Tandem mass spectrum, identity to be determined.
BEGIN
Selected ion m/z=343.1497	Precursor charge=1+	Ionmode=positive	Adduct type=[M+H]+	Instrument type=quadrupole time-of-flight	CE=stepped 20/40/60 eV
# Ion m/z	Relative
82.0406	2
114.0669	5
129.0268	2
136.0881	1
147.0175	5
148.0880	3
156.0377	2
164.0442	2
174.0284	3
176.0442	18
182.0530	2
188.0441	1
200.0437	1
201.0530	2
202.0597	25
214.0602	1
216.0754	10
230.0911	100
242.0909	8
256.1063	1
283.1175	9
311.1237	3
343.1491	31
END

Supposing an [M+H]+ ion, M works out to 343.1497 - 1.0073 = 342.1424 Da.
Taking C14H17F3N6O from the 62 candidates at 10 ppm (+2.4 ppm error, RDBE 8).
Peak-by-peak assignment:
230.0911 C10H11F3N3+, loss of C4H7N3O
216.0754 C9H9F3N3+, loss of C5H9N3O
202.0597 C8H7F3N3+, loss of C6H11N3O
176.0442 C6H5F3N3+, loss of C8H13N3O
147.0175 C5H2F3N2+, loss of C9H16N4O
114.0669 C4H8N3O+, loss of C10H10F3N3
Q: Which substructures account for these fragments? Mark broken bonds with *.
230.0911 *C1CCCCN1c1nccc(C(F)(F)F)n1
216.0754 *CCCCN(*)c1nccc(C(F)(F)F)n1
202.0597 *CCCN(*)c1nccc(C(F)(F)F)n1
176.0442 *CN(*)c1nccc(C(F)(F)F)n1
Conclusion: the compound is COCc1n[nH]c(C2CCCCN2c2nccc(C(F)(F)F)n2)n1, formula C14H17F3N6O.
